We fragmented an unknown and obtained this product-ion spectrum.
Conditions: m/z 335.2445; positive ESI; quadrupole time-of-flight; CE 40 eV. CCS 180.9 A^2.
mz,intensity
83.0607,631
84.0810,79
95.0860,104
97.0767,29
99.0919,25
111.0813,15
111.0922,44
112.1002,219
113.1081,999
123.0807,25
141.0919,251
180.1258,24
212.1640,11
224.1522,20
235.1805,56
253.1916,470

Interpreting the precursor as [M+H]+ gives M = 335.2445 - 1.0073, i.e. 334.2372 Da.
Accurate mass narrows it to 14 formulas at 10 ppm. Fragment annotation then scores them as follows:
C11H30N10S -1.0 ppm, 97%
C18H30N4O2 +1.0 ppm, 100%
C11H27FN10O +5.7 ppm, 99%
C16H29F3N4 +8.4 ppm, 88%
C14H26N10 +9.1 ppm, 91%
Formula C18H30N4O2 matches the most product ion signal (+1.0 ppm, 6 rings plus double bonds).
Proposed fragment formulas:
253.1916 C14H25N2O2+, loss of C4H6N2
141.0919 C8H13O2+, loss of C10H18N4
113.1081 C6H13N2+, loss of C12H18N2O2
112.1002 C6H12N2+, loss of C12H19N2O2
95.0860 C7H11+, loss of C11H20N4O2
84.0810 C5H10N+, loss of C13H21N3O2
83.0607 C4H7N2+, loss of C14H24N2O2
Conclusion: 1-ethyl-4-(2-ethyloxane-4-carbonyl)-2-(1-methyl-1H-imidazol-2-yl)piperazine, C18H30N4O2, CCC1CC(C(=O)N2CCN(CC)C(c3nccn3C)C2)CCO1.
